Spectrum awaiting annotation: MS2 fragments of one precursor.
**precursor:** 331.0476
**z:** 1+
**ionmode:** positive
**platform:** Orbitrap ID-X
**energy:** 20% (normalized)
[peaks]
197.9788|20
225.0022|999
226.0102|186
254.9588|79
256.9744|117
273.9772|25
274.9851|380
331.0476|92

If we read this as [M+H]+, the neutral should be 331.0476 - 1.0073 = 330.0403 Da.
Elemental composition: C13H19BrN2OS, +0.5 ppm, RDBE 5.
Fragment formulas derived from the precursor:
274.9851 C9H12BrN2OS+, loss of butene (C4H8)
256.9744 C9H10BrN2S+, loss of C4H10O
254.9588 C9H8BrN2S+, loss of C4H12O
226.0102 C9H11BrN2+, loss of C4H9OS
225.0022 C9H10BrN2+, loss of C4H10OS
Matched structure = 3-bromo-5-((S)-1-((S)-tert-butylsulfinyl)pyrrolidin-2-yl)pyridine, C13H19BrN2OS, CC(C)(C)[S+]([O-])N1CCCC1c1cncc(Br)c1
